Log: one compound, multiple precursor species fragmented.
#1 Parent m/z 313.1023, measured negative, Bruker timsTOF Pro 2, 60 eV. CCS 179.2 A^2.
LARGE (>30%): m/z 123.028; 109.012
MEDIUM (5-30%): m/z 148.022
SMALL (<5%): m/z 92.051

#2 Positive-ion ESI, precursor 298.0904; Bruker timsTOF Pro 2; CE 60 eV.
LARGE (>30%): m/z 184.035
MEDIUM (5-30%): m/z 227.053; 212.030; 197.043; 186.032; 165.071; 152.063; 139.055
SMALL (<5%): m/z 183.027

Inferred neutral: 314.1096 from 313.1023 as [M-H]-, 314.1097 from 298.0904 as [M+H-NH3]+
formula	C17H18N2O2S
fragments	from the [M-H]- precursor, 148.022 C8H6NS-, 123.028 C7H7S-, 109.012 C6H5S-
smiles	c1(Sc2ccccc2)cc(C)ccc1C(=O)NC(C)C(N)=O
